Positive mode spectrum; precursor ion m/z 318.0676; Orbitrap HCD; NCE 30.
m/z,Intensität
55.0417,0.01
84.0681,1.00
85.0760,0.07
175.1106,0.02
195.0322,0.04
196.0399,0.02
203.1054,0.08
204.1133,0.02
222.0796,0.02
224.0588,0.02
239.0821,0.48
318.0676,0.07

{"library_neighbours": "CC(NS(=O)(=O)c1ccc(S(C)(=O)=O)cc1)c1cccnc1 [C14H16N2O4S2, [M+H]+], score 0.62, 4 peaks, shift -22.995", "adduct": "[M+H]+", "neutral_mass": "317.0601", "formula": "C12H16ClN3O3S", "class": "Benzenoids > Benzene and substituted derivatives > Sulfanilides", "smiles": "Cc1c(OCC2=NCCN2)ccc(Cl)c1NS(C)(=O)=O", "name": "Dabuzalgron"}
